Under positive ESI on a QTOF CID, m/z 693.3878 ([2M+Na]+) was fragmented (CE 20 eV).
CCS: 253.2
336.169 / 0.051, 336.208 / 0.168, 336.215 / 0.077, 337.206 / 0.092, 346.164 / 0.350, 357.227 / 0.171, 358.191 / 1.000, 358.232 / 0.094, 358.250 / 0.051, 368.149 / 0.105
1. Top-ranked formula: C18H26FN3O2
